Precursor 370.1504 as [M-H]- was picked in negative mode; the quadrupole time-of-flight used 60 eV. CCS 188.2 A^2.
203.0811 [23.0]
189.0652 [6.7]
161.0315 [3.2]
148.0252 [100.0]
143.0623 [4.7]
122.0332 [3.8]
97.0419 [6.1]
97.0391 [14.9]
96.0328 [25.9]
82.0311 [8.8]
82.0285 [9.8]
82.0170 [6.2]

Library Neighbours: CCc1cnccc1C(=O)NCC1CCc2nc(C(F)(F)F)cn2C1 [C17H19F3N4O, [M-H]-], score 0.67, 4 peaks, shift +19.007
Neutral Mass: 371.1569
Candidate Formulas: C11H26FN7O2S2 (+0.9 ppm), C16H20F3N5O2 (+2.1 ppm), C17H29Cl2F2NO (-4.7 ppm), C13H27ClFN5O2S (+5.1 ppm), C21H25NO3S (+5.8 ppm); 72 CHNOPSFCl formulas within 10 ppm
Formula: C16H20F3N5O2
Fragments: 203.0811 C9H10F3N2-, 189.0652 C8H8F3N2-, 161.0315 C6H4F3N2-, 97.0391 C4H5N2O-, 82.0285 C4H4NO-
Smiles: Cc1cc(NC(=O)CN(C)CC2CCc3nc(C(F)(F)F)cn3C2)no1
